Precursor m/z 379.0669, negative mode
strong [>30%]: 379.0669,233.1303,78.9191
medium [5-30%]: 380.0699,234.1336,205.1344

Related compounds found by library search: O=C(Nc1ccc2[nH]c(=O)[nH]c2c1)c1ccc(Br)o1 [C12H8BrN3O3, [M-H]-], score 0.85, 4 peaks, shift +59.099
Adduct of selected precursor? [M-H]-
Enter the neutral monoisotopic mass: 380.0736
Suggest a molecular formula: C17H21BrN2O3
Interpreted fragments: 233.1303 C13H17N2O2-, 205.1344 C12H17N2O-, 78.9191 Br-
Name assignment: N-(adamantan-1-yl)-2-[(5-bromofuran-2-yl)formamido]acetamide
Translate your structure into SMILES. O=C(CNC(=O)c1ccc(Br)o1)NC12CC3CC(CC(C3)C1)C2
Instrument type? Bruker timsTOF Pro 2
CE: stepped 20/40/60 eV
CCS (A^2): 188.3
